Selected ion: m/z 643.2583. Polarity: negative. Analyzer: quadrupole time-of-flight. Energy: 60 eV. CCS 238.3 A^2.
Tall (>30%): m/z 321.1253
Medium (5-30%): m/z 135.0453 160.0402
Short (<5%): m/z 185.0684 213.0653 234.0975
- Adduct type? [2M-H]-
- Give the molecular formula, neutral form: C19H18N2O3
- Molecular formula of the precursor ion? C38H35N4O6-
- Which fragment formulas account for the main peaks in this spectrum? 321.1253 C19H17N2O3-; 160.0402 C9H6NO2-; 135.0453 C8H7O2-
- Give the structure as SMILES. O=C(c1cccc2[nH]ccc12)N1CCOC(c2cccc(O)c2)C1
